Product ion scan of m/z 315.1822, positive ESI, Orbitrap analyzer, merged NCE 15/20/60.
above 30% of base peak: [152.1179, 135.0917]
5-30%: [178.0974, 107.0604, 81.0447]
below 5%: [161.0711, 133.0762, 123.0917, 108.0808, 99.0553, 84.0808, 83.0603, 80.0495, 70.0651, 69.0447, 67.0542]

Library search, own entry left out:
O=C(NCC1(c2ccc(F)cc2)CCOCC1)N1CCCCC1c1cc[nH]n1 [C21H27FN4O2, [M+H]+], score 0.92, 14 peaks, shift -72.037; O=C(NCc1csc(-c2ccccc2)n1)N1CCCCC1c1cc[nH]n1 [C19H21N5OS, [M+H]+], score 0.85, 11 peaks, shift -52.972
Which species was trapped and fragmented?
[M+H]+
Candidate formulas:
C10H22N10S (-0.1 ppm), C12H25F3N4S (-0.9 ppm), C9H24ClFN8O (+1.1 ppm), C14H23FN4O3 (-1.6 ppm), C17H22N4O2 (+2.1 ppm); 14 CHNOPSFCl formulas within 5 ppm
Give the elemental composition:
C17H22N4O2
Major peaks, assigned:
178.0974 C9H12N3O+, 152.1179 C8H14N3+, 135.0917 C8H11N2+
Structural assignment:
COCc1cccc(NC(=O)N2CCCCC2c2ccn[nH]2)c1
